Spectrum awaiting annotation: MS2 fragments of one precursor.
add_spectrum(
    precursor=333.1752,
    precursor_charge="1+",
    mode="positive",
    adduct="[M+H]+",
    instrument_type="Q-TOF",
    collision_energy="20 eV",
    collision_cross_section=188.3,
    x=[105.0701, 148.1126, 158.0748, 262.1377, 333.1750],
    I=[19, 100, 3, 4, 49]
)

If [M+H]+ is correct, the neutral compound is 333.1752 - 1.0073 = 332.1679 Da.
Q: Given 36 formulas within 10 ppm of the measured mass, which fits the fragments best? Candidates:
C17H24N4OS +2.5 ppm, 100%
C14H22F2N4O3 +5.8 ppm, 100%
C19H25ClN2O +7.2 ppm, 100%
C10H21FN10S +7.2 ppm, 100%
The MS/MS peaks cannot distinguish C17H24N4OS from C14H22F2N4O3. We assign C17H24N4OS (+2.5 ppm error, RDBE 8).
Subformula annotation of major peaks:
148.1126 C10H14N+, loss of C7H11N3OS
105.0701 C8H9+, loss of C9H16N4OS
Solution: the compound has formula C17H24N4OS and SMILES Cc1cccc(CN(C)CC(=O)Nc2nnc(CC(C)C)s2)c1.
